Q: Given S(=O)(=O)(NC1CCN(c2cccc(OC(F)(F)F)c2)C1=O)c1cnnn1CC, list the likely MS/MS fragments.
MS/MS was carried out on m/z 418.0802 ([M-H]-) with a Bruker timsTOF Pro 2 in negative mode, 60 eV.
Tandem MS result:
63.9635(3) O2S-
64.9703(4) HO2S-
70.0304(5) C3H4NO-
84.9912(100) CF3O-
103.9825(3) C2H2NO2S-
105.9972(35) C2H4NO2S-
176.0328(31) C7H5F3NO-
201.0456(13)
229.0588(2)
259.0708(4)
Collision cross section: 191.7
